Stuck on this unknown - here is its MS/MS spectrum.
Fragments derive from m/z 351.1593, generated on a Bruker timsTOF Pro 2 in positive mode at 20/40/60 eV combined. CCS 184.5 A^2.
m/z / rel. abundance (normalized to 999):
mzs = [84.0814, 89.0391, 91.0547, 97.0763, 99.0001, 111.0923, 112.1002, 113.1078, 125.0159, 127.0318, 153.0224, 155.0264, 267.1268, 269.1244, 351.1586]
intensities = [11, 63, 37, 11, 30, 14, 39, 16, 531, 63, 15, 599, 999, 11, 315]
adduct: [M+H]+
formula: C17H23ClN4O2
groups: methoxy, tertiary amine, benzene ring, piperazine, aryl chloride
smiles: COc1ccc(Cl)cc1CN1CCN(C(C)c2nc(C)no2)CC1
